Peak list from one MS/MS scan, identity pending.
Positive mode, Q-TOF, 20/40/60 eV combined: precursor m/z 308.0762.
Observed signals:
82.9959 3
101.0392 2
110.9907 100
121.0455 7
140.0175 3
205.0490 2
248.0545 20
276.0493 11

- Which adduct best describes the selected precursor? [M+H]+
- Candidate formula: C15H14FNO3S
- Tentative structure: Fc1ccc(C(CNC(=O)c2cccs2)C(=O)OC)cc1
